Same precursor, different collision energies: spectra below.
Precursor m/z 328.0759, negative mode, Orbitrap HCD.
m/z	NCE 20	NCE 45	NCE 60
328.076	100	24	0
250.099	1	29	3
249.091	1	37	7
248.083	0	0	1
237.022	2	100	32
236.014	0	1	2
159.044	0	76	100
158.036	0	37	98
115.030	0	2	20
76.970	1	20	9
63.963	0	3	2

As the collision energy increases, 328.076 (C16H14N3O3S-) gives way to 159.044 (C8H5N3O-) as the dominant ion.
Ionization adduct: [M-H]-
Formula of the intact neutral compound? C16H15N3O3S
SMILES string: CS(=O)(=O)Nc1ccc2ncn(Cc3ccccc3)c(=O)c2c1
